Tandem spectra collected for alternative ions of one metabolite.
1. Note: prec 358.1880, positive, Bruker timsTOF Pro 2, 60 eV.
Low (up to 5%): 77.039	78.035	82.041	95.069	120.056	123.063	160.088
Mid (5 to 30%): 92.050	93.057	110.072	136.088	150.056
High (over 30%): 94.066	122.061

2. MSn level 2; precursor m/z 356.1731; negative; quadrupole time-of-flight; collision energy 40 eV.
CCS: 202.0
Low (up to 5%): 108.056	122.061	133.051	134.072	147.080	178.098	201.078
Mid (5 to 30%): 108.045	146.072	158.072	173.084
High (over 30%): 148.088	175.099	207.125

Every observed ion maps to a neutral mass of 357.1807 from 358.1880 as [M+H]+; 357.1804 from 356.1731 as [M-H]-.
1. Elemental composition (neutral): C18H23N5O3
2. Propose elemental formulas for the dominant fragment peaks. from the [M-H]- precursor, 207.125 C10H15N4O-, 175.099 C9H11N4-, 158.072 C9H8N3-, 148.088 C8H10N3-, 108.045 C6H6NO-
3. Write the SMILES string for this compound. COC1CC(c2nc(C3CC3)n[nH]2)N(C(=O)Cn2ccc(C)cc2=O)C1
